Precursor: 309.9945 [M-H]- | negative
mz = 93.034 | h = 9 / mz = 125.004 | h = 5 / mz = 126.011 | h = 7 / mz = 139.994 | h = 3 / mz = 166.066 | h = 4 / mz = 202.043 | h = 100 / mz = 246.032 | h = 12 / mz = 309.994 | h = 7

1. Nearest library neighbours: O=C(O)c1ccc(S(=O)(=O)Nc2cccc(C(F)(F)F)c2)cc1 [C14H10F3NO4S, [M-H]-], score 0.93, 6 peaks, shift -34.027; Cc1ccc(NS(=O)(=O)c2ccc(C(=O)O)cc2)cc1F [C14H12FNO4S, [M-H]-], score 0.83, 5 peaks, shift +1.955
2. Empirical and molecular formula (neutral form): C13H10ClNO4S
3. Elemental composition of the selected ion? C13H9ClNO4S-
4. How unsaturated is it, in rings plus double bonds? 9
5. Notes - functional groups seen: carboxylic acid; aniline nitrogen; sulfonamide; benzene ring; aryl chloride
6. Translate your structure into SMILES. c1(S(=O)(=O)Nc2ccc(Cl)cc2)ccc(C(=O)O)cc1
7. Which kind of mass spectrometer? Orbitrap ID-X
8. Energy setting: 45% (normalized)
